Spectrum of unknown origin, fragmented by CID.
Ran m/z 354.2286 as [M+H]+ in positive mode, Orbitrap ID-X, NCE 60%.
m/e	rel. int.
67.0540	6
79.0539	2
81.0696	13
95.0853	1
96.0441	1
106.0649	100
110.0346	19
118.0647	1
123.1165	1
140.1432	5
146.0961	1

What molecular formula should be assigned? C20H27N5O. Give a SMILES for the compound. CC1CCN(C(=O)Nc2ccn(CCc3ccncc3)n2)CC12CCC2.
